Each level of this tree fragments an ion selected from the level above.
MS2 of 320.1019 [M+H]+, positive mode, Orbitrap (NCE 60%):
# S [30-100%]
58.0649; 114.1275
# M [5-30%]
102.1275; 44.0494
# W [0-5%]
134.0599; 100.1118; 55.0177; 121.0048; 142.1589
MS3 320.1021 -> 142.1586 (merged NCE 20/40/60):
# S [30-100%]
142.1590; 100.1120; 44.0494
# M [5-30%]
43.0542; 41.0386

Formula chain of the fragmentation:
C9H24NO7P2+ -(H4O7P2)-> C9H20N+
1. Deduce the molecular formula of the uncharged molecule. C9H23NO7P2
2. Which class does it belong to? Bisphosphonates
3. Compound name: Ibandronic Acid
4. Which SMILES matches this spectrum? CCCCCN(C)CCC(O)(P(=O)(O)O)P(=O)(O)O
